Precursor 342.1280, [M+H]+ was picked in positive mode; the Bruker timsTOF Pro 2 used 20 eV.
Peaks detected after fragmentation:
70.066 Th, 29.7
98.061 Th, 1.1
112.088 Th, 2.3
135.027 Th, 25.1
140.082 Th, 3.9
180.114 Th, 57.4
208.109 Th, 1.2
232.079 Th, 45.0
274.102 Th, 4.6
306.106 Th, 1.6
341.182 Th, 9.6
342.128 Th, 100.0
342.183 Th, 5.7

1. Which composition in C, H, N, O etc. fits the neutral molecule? C18H19N3O2S
2. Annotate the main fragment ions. 274.102 C14H16N3OS+; 232.079 C13H14NOS+; 180.114 C9H14N3O+; 140.082 C6H10N3O+; 135.027 C8H7S+; 70.066 C4H8N+
3. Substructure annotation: amide; thioether; benzene ring; pyrrolidine
4. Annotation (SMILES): C1CCC(c2noc(C3CC3)n2)N1C(=O)C1Cc2ccccc2S1
